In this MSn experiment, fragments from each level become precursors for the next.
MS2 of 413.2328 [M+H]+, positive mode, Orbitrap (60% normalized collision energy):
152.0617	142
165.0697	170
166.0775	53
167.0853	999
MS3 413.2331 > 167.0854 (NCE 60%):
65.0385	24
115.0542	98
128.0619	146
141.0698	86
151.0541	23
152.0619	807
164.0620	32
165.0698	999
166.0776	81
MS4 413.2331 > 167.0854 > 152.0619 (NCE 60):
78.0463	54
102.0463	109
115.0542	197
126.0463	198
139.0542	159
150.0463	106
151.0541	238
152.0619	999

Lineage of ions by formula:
C26H29N4O+ -(C13H18N4O)-> C13H11+ -(CH3)-> C12H8+
- Identify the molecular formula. C26H28N4O
- Which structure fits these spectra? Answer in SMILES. Cc1cc(C(=O)N2CCN(C(c3ccccc3)c3ccccc3)CC2)nc(C2CC2)n1
